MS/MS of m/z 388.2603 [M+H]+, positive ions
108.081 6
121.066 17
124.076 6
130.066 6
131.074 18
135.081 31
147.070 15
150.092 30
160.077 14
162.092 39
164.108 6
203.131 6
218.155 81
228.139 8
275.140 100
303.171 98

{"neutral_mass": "387.2522", "formula": "C22H33N3O3", "fragments": "303.171 C17H23N2O3+, 275.140 C15H19N2O3+, 218.155 C14H20NO+, 162.092 C10H12NO+, 135.081 C9H11O+", "rdbe": "8", "groups": "amide, alcohol, methoxy, secondary amine, tertiary amine, benzene ring, piperidine", "smiles": "COc1ccccc1C(CNC(=O)C1(C2(O)CNC2)CCC1)N1CCCCC1", "name": "1-(3-hydroxyazetidin-3-yl)-N-[2-(2-methoxyphenyl)-2-(piperidin-1-yl)ethyl]cyclobutane-1-carboxamide", "instrument": "Bruker timsTOF Pro 2", "collision_energy": "40 eV", "ccs": "196.0"}
